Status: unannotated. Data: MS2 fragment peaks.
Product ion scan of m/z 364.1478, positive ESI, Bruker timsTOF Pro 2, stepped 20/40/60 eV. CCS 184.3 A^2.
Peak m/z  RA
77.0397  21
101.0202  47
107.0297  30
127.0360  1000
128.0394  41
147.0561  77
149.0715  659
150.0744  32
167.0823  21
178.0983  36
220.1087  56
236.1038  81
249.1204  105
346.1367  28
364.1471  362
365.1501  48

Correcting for [M+H]+, the parent compound comes out at 364.1478 - 1.0073 = 363.1405 Da.
formula_candidates=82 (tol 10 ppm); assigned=C18H19F2N3O3; error=+3.0 ppm; rdbe=10
What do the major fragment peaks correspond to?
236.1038 C11H14N3O3+, loss of C7H6F2
127.0360 C7H5F2+, loss of C11H15N3O3
Fragment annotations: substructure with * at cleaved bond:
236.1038 *N(CCC(=O)O)C(=O)c1n[nH]c2c1CCCC2
127.0360 *Cc1ccc(F)c(F)c1
Output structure c1(F)ccc(CN(CCC(=O)O)C(=O)c2n[nH]c3c2CCCC3)cc1F, formula C18H19F2N3O3.
